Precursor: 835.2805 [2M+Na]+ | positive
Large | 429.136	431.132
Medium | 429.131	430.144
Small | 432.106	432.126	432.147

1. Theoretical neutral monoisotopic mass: 406.1459
2. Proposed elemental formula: C21H24ClFN2O3
3. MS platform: Bruker timsTOF Pro 2
4. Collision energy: 40 eV
5. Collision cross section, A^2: 276.9
